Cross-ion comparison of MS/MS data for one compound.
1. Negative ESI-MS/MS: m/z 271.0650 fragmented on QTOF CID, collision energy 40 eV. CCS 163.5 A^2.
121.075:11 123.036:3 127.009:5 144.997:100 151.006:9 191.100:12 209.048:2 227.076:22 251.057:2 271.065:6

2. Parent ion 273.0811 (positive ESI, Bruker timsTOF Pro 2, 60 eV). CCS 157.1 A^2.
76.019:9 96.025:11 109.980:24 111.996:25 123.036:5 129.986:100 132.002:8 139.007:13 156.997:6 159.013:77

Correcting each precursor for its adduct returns 272.0723 from 271.0650 as [M-H]-, 272.0738 from 273.0811 as [M+H]+.
Molecular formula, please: C12H14ClFN2O2
Identify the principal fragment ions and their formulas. from the [M+H]+ precursor, 159.013 C6H5ClFN2+, 156.997 C6H3ClFN2+, 132.002 C5H4ClFN+, 129.986 C5H2ClFN+, 96.025 C5H3FN+
Structure, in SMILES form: CC1(C(=O)O)CCN(c2ncc(Cl)cc2F)CC1
